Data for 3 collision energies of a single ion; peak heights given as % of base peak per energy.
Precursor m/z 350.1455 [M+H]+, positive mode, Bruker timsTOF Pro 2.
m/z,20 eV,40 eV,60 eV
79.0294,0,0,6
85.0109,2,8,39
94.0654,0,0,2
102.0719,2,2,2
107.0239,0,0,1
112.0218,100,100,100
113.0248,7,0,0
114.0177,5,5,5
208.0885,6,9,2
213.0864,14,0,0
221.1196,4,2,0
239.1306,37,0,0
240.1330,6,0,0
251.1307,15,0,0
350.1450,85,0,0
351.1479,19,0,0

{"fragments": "251.1307 C12H16FN4O+; 239.1306 C11H16FN4O+; 213.0864 C10H14FN2S+; 112.0218 C5H6NS+", "formula": "C16H20FN5OS", "smiles": "Cc1ncsc1CN1CC(F)CC1CN(C)C(=O)c1cnccn1"}
